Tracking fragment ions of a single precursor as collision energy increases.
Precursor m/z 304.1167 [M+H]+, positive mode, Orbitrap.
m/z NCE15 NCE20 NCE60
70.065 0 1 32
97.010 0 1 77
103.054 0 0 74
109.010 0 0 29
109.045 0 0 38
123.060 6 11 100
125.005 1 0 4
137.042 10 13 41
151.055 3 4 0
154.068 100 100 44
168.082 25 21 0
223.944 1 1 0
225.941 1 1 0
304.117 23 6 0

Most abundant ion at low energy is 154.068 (C8H12NS+); at high energy it is 123.060 (C8H8F+).
Question: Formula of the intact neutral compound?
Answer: C17H18FNOS
Question: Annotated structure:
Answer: c1(CCC(=O)NCC2(c3ccsc3)CC2)ccccc1F
